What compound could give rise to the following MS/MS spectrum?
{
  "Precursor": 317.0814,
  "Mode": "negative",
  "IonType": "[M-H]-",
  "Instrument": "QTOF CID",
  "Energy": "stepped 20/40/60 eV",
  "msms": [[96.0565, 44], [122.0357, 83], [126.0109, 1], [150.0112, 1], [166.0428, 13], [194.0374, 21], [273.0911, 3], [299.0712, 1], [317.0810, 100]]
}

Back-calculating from [M-H]-, 317.0814 + 1.0073 yields a neutral mass of 318.0887 Da.
Formula: C15H15ClN4O2, +1.0 ppm, RDBE 10 (one of 76 candidates at 10 ppm).
MS2 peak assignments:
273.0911 C14H14ClN4-, loss of CO2
194.0374 C10H9ClNO-, loss of C5H5N3O
166.0428 C9H9ClN-, loss of C6H5N3O2
122.0357 C5H4N3O-, loss of C10H10ClNO
96.0565 C4H6N3-, loss of C11H8ClNO2
The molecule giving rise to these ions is Cc1cc(NC(=O)C2CCN(c3ccc(Cl)cc3)C2=O)[nH]n1 (C15H15ClN4O2).
